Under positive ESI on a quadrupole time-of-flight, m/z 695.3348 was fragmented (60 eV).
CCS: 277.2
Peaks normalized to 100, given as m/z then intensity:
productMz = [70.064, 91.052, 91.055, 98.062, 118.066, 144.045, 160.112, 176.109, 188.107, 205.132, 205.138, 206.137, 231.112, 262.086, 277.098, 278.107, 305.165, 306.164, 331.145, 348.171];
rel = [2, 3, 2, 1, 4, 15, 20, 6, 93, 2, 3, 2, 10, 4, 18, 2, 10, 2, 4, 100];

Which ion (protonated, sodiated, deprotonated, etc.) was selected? [2M+H]+
Proposed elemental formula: C21H21N3O2
Unsaturation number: 13
Structure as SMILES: O=C(NCc1ccc(C(=O)N2CCCC2)cc1)c1c[nH]c2ccccc12
